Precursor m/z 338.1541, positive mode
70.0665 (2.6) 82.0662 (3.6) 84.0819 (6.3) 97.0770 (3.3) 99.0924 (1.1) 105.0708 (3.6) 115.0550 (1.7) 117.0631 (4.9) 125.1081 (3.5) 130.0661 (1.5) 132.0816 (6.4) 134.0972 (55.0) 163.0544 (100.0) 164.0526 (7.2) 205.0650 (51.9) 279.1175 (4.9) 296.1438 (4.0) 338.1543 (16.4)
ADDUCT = [M+H]+
FORMULA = C16H23N3O3S
FRAGMENTS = 134.0972 C9H12N+, 132.0816 C9H10N+, 84.0819 C5H10N+
SMILES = CC(=O)NC1CCCN(S(=O)(=O)N2CCc3ccccc3C2)C1
INSTRUMENT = Bruker timsTOF Pro 2
COLLISION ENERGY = 20/40/60 eV combined
CCS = 172.2
